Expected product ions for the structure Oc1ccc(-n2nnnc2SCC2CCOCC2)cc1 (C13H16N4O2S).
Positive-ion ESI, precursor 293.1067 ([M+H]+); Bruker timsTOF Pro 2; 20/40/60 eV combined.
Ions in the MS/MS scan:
	[69.070:15] "C5H9+"
	[81.070:26] "C6H9+"
	[99.081:77] "C6H11O+"
	[109.052:20]
	[131.053:62] "C6H11OS+"
	[134.048:56]
	[167.028:100]
	[293.107:19] "C13H17N4O2S+"
